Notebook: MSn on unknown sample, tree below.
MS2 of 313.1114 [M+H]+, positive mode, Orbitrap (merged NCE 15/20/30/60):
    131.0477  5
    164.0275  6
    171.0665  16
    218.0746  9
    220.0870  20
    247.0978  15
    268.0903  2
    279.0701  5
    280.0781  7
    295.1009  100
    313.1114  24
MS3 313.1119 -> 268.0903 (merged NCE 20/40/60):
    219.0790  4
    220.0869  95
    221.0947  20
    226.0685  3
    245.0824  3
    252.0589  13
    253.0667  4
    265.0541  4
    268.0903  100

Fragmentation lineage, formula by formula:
C16H17N4OS+ -(CH3NO)-> C15H14N3S+
formula: C16H16N4OS
smiles: CSc1ccc(C(O)CNc2ncnc3ncccc23)cc1
